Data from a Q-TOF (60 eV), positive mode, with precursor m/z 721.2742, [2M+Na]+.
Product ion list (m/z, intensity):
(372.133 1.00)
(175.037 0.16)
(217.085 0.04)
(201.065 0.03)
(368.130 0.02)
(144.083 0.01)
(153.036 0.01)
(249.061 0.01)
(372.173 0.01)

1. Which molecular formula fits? C20H19N3O3
2. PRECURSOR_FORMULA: C40H38N6NaO6+
3. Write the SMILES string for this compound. O=C(CNC(=O)c1noc2c1CCCC2)Nc1cccc2ccccc12
